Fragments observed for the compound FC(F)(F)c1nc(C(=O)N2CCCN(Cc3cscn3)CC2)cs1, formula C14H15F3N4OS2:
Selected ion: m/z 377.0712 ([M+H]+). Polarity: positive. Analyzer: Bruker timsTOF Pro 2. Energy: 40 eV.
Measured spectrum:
MZ	Rel. Int.
70.995	0.09
98.006	1.00
98.084	0.05
100.002	0.06
153.048	0.06
155.064	0.07
179.973	0.53
208.999	0.35
223.015	0.11
235.015	0.05
237.031	0.35
249.031	0.09
278.057	0.05
377.070	0.05
